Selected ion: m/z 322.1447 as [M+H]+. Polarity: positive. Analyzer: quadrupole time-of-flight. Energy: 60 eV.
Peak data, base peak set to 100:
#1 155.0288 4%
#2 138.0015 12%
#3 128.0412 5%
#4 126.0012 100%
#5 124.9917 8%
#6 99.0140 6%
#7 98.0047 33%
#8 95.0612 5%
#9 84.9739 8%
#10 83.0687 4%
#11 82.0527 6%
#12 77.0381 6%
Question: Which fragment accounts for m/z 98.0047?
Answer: C4H4NS+
Question: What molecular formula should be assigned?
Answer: C13H19N7OS
Question: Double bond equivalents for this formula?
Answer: 8
Question: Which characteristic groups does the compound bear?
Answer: amide, primary amine, piperidine, thiazole
Question: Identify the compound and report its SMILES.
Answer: NCCc1nc(C(=O)N2CCCC(Cc3nnn[nH]3)C2)cs1
Question: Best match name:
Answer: 2-(4-{3-[(1H-1,2,3,4-tetrazol-5-yl)methyl]piperidine-1-carbonyl}-1,3-thiazol-2-yl)ethan-1-amine
